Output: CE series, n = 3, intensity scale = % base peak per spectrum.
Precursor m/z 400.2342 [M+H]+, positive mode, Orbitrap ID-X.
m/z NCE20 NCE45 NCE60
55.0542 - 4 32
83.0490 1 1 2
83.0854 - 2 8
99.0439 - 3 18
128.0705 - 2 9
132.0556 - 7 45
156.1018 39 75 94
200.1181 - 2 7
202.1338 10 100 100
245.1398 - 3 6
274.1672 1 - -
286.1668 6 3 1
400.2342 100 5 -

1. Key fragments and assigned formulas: 156.1018 C8H14NO2+; 132.0556 C7H6N3+; 99.0439 C5H7O2+; 55.0542 C4H7+
2. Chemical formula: C21H29N5O3
3. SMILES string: CC1CCCN(c2ccc(-c3noc(CN4CCC5(CC4)OCCO5)n3)cn2)C1
